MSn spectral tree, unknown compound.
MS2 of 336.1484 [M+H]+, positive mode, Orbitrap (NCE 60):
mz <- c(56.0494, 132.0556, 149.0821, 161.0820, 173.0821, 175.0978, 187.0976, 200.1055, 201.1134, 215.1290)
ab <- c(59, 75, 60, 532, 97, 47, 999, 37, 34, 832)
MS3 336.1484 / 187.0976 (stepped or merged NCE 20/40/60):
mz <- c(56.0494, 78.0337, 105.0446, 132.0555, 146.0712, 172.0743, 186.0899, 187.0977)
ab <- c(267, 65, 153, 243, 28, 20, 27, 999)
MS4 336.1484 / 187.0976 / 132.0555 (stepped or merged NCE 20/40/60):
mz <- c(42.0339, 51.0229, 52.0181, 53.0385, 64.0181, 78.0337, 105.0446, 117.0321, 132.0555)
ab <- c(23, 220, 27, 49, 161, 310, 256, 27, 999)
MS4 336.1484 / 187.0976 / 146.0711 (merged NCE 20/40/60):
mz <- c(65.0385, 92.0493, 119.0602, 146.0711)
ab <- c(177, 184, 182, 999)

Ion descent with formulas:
C15H22N5O2S+, minus C5H11NO2S gives C10H11N4+, minus C3H5N gives C7H6N3+
C15H22N5O2S+, minus C5H11NO2S gives C10H11N4+, minus C2H3N gives C8H8N3+
FORMULA	C15H21N5O2S
SMILES	Cn1ccc2c(N3CCCC(NS(=O)(=O)C4CC4)C3)ncnc21
